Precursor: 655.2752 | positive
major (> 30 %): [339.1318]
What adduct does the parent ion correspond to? [2M+Na]+. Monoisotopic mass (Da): 316.1423. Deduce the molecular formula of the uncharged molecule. C17H20N2O4. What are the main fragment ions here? 339.1318 C17H20N2NaO4+. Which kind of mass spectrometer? Bruker timsTOF Pro 2. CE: 40 eV. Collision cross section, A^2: 253.9.
